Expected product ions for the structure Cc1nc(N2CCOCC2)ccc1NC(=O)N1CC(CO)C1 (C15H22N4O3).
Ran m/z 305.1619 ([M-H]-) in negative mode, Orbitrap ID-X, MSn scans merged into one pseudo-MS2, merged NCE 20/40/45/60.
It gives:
305.162 | 100 C15H21N4O3-; 218.093 | 35 C11H12N3O2-; 149.035 | 20; 41.998 | 12 CNO-; 192.114 | 11 C10H14N3O-
172.051 | 8 C9H6N3O-; 86.061 | 7 C4H8NO-; 160.051 | 6 C8H6N3O-; 121.041 | 6; 57.034 | 6 C3H5O-
173.059 | 4 C9H7N3O-; 84.045 | 4 C4H6NO-; 55.018 | 4 C3H3O-; 174.067 | 2 C9H8N3O-
